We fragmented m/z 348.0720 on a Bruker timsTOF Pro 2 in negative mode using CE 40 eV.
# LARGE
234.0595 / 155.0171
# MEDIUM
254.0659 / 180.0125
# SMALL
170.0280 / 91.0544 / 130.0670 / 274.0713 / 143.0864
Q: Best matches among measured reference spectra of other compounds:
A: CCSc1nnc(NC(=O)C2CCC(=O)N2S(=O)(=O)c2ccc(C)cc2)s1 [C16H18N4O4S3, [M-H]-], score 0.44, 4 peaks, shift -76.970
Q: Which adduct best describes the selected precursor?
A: [M-H]-
Q: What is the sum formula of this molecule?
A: C14H17F2NO5S
Q: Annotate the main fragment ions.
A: 254.0659 C12H13FNO2S-, 234.0595 C12H12NO2S-, 155.0171 C7H7O2S-
Q: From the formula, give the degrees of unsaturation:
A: 6
Q: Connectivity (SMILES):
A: Cc1c(C(=O)O)cccc1S(=O)(=O)N1CCC(F)(F)C(CO)C1
